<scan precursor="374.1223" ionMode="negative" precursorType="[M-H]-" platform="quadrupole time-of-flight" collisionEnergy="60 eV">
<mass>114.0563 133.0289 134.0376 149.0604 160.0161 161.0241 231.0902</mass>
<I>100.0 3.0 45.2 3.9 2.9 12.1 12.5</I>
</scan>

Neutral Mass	375.1294
Fragments	231.0902 C13H13NO3-; 149.0604 C9H9O2-; 134.0376 C8H6O2-; 114.0563 C5H8NO2-
Formula	C17H20F3NO5
Groups	carboxylic acid; amide; methoxy; benzene ring; pyrrolidine; trifluoromethyl
Smiles	COc1cc(CCC(=O)N2CCCC2C(=O)O)ccc1OCC(F)(F)F
